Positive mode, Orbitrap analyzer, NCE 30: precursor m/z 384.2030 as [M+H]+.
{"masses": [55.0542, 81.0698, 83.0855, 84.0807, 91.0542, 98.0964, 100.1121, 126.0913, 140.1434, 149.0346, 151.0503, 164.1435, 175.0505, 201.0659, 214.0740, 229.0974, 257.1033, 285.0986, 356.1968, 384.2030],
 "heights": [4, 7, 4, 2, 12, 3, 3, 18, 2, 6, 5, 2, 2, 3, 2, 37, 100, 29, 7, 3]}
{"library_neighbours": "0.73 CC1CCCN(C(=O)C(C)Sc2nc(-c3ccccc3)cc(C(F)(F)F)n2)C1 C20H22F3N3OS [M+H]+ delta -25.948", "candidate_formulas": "C20H25N5O3 (0.0 ppm), C12H26F5N5O3 (+0.4 ppm), C16H30FNO8 (+0.5 ppm); 26 CHNOPSFCl formulas within 5 ppm", "formula": "C20H25N5O3", "diagnostic_ions": "84.0807 = tetrahydropyridinium (piperidine type)", "groups": "carboxylic acid, amide, pyridine, piperidine", "smiles": "CC1CCCN(C(=O)C(Cc2cn(-c3cncc(C(=O)O)c3)nn2)C2CC2)C1", "name": "5-{4-[2-cyclopropyl-3-(3-methylpiperidin-1-yl)-3-oxopropyl]-1H-1,2,3-triazol-1-yl}pyridine-3-carboxylic acid"}
